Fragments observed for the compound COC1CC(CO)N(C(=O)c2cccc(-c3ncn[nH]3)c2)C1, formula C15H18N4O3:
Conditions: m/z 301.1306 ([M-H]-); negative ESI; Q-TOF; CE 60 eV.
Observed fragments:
strong (>30%): 143.049
medium (5-30%): 144.057 [C8H6N3-] 115.030 172.052 [C9H6N3O-] 199.063 [C10H7N4O-]
weak (<5%): 197.047 [C10H5N4O-] 237.078 [C13H9N4O-] 211.063 [C11H7N4O-]
